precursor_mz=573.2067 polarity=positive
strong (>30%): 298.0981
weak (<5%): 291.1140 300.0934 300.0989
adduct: [2M+Na]+
formula: C14H17N3OS
instrument: Bruker timsTOF Pro 2
collision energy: stepped 20/40/60 eV
ccs: 233.3
